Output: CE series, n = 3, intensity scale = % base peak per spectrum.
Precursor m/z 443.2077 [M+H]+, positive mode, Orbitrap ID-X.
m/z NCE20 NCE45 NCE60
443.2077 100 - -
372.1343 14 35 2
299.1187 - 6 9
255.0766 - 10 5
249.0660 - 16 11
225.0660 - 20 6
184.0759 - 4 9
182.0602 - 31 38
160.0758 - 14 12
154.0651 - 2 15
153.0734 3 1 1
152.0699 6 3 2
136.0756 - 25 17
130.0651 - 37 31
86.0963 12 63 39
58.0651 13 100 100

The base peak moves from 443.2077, C26H27N4O3+, at the lowest energy to 58.0651, C3H8N+, at the highest.
formula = C26H26N4O3
smiles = COc1ccc2c(c1)c(C1=C(c3c[nH]c4ccccc34)C(=O)NC1=O)cn2CCCN(C)C
